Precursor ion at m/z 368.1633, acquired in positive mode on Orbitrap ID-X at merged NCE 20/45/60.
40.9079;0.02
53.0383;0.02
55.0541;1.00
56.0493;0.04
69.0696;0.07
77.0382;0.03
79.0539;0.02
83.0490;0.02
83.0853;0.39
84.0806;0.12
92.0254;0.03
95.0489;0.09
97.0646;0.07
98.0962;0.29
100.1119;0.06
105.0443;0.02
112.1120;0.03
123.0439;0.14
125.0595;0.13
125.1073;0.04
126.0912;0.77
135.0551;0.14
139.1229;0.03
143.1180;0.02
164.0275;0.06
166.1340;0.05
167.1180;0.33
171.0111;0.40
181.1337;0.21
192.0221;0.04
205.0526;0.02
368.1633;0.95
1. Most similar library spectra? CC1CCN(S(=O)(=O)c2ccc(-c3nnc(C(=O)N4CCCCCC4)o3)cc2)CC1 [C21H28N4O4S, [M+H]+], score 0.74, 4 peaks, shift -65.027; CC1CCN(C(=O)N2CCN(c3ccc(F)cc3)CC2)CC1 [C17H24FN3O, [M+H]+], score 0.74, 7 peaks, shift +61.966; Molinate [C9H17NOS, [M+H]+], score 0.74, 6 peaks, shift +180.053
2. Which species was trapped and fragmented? [M+H]+
3. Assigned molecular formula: C17H25N3O4S
4. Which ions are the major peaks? 171.0111 C7H7O3S+; 167.1180 C9H15N2O+; 126.0912 C7H12NO+; 83.0853 C6H11+; 55.0541 C4H7+
5. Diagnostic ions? 84.0806 = tetrahydropyridinium (piperidine type)
6. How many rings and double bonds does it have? 7
7. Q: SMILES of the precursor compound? COc1ccc(S(=O)(=O)N2CC(NC(=O)N3CCC(C)CC3)C2)cc1
